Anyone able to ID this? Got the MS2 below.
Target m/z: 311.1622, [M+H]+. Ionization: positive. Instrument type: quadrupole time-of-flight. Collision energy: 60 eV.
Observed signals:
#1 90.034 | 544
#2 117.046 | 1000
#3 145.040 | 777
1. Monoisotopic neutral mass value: 310.1542
2. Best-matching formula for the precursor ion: C16H19N6O+
3. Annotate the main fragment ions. 145.040 C8H5N2O+, 117.046 C7H5N2+
4. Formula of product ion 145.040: C8H5N2O+
5. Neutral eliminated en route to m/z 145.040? C8H14N4
6. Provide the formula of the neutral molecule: C16H18N6O
7. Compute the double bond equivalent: 11
8. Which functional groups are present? amide; pyridine; imidazole
9. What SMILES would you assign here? CC(C)c1nnc2n1CCN(C(=O)c1cn3ccccc3n1)C2
